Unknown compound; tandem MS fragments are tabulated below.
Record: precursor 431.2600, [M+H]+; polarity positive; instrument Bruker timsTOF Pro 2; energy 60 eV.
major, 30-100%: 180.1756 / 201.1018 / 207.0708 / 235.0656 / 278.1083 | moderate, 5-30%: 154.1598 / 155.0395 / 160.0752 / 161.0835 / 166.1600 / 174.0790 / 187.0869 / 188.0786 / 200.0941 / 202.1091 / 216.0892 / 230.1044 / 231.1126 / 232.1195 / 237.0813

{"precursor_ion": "C22H35N6OS+", "fragments": "278.1083 C12H16N5OS+; 235.0656 C10H11N4OS+; 231.1126 C11H13N5O+; 207.0708 C9H11N4S+; 180.1756 C12H22N+", "formula": "C22H34N6OS", "rdbe": "9", "smiles": "C1CC2(CCCCC2)CCN1CCNC(=O)Cc1c(C)nc2nc(SC)nn2c1C"}
